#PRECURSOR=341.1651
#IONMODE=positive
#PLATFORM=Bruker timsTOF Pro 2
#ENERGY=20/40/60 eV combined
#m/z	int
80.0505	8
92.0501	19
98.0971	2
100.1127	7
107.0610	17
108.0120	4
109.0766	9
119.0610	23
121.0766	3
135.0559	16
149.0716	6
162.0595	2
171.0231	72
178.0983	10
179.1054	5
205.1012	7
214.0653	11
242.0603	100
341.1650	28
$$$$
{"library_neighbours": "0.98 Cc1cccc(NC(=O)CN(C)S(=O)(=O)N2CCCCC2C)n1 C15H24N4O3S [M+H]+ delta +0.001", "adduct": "[M+H]+", "formula": "C15H24N4O3S", "fragments": "242.0603 C9H12N3O3S+, 135.0559 C7H7N2O+, 119.0610 C7H7N2+, 107.0610 C6H7N2+, 92.0501 C6H6N+", "smiles": "Cc1cccc(NC(=O)CN(C)S(=O)(=O)N2CCCC(C)C2)n1"}
